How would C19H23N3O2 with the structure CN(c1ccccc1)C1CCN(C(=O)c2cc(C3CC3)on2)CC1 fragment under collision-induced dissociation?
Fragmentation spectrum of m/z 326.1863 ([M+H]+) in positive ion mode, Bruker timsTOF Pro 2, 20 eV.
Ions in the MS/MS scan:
Peak: 67.0545 / 2 | Peak: 69.0337 / 3 | Peak: 84.0807 / 4 | Peak: 108.0812 / 15 | Peak: 110.0603 / 15 | Peak: 120.0812 / 18 | Peak: 136.0399 / 3 | Peak: 153.0659 / 5 | Peak: 165.0663 / 45 | Peak: 191.1181 / 4 | Peak: 219.1137 / 100 | Peak: 326.1871 / 98
Collision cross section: 177.8
